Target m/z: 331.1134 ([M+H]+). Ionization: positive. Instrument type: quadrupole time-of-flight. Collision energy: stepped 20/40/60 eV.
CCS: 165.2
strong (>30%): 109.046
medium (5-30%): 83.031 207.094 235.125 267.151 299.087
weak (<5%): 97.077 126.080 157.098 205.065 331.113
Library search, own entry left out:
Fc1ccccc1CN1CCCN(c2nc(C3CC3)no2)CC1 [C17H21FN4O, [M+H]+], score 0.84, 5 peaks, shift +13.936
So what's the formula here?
C14H19FN2O4S
Top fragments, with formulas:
299.087 C13H16FN2O3S+, 207.094 C11H15N2S+, 109.046 C7H6F+
Determine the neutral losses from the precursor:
CH4O (methanol) to 299.087
2D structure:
COC(=O)N1CCCN(S(=O)(=O)Cc2cccc(F)c2)CC1
Name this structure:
methyl 4-[(3-fluorophenyl)methanesulfonyl]-1,4-diazepane-1-carboxylate
